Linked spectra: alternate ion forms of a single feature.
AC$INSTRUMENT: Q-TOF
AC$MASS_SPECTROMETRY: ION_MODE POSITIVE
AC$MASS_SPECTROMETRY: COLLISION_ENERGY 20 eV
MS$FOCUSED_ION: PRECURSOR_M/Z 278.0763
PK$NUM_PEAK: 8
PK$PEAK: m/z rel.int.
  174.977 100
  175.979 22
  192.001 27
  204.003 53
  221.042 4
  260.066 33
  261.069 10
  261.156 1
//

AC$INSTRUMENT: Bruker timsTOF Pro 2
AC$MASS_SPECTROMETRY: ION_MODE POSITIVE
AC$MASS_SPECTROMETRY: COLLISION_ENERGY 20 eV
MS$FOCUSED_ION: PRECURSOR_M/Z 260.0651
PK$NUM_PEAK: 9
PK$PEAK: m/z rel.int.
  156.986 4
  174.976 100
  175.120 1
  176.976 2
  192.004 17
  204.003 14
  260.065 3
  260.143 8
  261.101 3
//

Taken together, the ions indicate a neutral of 277.0690 from 278.0763 as [M+H]+; 277.0684 from 260.0651 as [M+H-H2O]+.
{"formula": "C12H14ClF2NO2", "fragments": "from the [M+H-H2O]+ precursor, 204.003 C8H5ClF2NO+; 192.004 C7H5ClF2NO+; 174.976 C7H2ClF2O+; 156.986 C7H3ClFO+", "smiles": "OC(CC)CCNC(=O)c1cc(F)c(Cl)cc1F"}
